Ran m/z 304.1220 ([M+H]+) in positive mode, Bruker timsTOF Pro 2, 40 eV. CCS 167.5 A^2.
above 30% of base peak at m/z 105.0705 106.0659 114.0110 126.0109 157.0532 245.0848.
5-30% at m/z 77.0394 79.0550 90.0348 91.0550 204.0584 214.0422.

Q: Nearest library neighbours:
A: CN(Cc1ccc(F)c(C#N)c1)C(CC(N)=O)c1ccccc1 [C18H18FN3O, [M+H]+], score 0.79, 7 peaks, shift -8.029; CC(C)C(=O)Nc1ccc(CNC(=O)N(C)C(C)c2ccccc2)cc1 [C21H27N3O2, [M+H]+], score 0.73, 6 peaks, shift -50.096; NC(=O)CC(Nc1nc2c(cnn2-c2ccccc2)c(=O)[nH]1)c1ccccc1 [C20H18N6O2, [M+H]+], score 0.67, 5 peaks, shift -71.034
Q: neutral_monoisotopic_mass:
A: 303.1138
Q: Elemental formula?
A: C16H18ClN3O
Q: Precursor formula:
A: C16H19ClN3O+
Q: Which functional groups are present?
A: amide; tertiary amine; benzene ring; pyridine; aryl chloride
Q: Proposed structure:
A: CN(Cc1ncccc1Cl)C(CC(N)=O)c1ccccc1
Q: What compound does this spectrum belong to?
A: 3-{[(3-chloropyridin-2-yl)methyl](methyl)amino}-3-phenylpropanamide
